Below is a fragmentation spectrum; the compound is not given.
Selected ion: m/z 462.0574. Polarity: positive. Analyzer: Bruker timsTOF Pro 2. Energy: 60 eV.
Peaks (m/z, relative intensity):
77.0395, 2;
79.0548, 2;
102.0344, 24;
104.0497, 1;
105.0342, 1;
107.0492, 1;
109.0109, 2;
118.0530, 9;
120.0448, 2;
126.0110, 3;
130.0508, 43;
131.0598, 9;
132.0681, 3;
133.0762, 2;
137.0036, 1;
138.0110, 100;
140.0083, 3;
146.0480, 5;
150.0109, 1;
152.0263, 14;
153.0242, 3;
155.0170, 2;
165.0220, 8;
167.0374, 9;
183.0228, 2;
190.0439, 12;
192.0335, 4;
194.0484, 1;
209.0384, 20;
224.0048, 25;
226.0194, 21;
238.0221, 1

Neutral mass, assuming [M+H]+: 462.0574 - 1.0073 = 461.0501 Da.
Mass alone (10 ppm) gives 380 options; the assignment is C18H16ClN7O2S2, error +1.3 ppm, RDBE 14.
Fragment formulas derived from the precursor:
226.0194 C9H9ClN3S+, loss of C9H8N4O2S
224.0048 C9H7ClN3S+, loss of C9H10N4O2S
190.0439 C9H8N3S+, loss of C9H9ClN4O2S
Portions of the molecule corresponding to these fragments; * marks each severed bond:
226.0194 *Sc1nnc(-c2ccccc2Cl)n1C
224.0048 *Sc1nnc(-c2ccccc2Cl)n1C
190.0439 *Sc1nnc(-c2ccccc2*)n1C
Annotation: Cn1c(SCc2nnnn2-c2ccc(S(C)(=O)=O)cc2)nnc1-c1ccccc1Cl, C18H16ClN7O2S2
